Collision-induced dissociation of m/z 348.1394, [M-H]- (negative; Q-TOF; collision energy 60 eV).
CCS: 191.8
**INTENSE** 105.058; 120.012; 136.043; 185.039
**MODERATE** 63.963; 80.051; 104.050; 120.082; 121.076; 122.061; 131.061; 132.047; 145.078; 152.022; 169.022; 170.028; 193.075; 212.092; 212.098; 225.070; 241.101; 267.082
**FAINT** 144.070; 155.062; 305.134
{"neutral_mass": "349.1460", "precursor_ion": "C17H22N3O3S-", "fragments": "185.039 C7H9N2O2S-, 136.043 C4H10NO2S-, 120.012 C3H6NO2S-, 105.058 C7H7N-, 80.051 C5H6N-", "formula": "C17H23N3O3S", "rdbe": "8", "groups": "amide, sulfonamide, benzene ring", "smiles": "Cc1ccc(NC(=O)c2[nH]ccc2C)cc1S(=O)(=O)NC(C)(C)C", "name": "N-[3-(tert-butylsulfamoyl)-4-methylphenyl]-3-methyl-1H-pyrrole-2-carboxamide"}
